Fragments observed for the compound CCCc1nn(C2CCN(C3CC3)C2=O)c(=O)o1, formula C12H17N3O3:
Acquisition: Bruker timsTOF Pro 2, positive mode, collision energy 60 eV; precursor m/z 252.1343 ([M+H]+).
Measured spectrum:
68.050 29
70.066 93
77.040 16
78.042 24
80.050 79
82.029 22
82.066 53
83.060 17
93.058 21
94.065 100
95.073 21
111.094 12
CCS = 155.8
